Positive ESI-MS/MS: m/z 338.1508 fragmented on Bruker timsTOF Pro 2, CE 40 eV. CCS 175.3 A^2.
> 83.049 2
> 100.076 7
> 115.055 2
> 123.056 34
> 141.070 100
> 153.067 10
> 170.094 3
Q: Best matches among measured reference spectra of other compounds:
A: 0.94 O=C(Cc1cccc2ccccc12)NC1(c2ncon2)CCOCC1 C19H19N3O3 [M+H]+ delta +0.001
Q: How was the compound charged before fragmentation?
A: [M+H]+
Q: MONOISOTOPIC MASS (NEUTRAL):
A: 337.1426
Q: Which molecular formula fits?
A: C19H19N3O3
Q: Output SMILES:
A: c1(C2(NC(=O)Cc3ccc4ccccc4c3)CCOCC2)ncon1
